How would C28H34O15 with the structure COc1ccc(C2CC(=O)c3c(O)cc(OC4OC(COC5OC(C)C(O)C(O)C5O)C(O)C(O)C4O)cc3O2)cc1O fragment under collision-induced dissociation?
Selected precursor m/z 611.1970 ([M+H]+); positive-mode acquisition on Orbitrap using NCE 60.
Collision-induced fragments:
57.0335 = 15 <C3H5O+>; 71.0491 = 70 <C4H7O+>; 85.0284 = 55 <C4H5O2+>; 153.0182 = 100 <C7H5O4+>; 171.0289 = 41 <C7H7O5+>; 177.0547 = 86 <C10H9O3+>; 179.0340 = 14 <C9H7O4+>; 195.0289 = 12 <C9H7O5+>
